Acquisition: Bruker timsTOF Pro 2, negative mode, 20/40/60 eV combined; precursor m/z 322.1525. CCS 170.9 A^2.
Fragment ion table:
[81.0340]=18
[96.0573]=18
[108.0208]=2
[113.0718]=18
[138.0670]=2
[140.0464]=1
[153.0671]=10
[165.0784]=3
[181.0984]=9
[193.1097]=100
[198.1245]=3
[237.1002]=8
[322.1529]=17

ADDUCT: [M-H]-
NEUTRAL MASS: 323.1594
PRECURSOR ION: C14H20N5O4-
FRAGMENTS: 193.1097 C9H13N4O-, 96.0573 C4H6N3-, 81.0340 C5H5O-
FORMULA: C14H21N5O4
RDBE: 7
GROUPS: carboxylic acid, amide, urea, pyrrolidine, pyrazole
SMILES: CC(C)NC(=O)N1CCCC1C(=O)Nc1ccn(CC(=O)O)n1
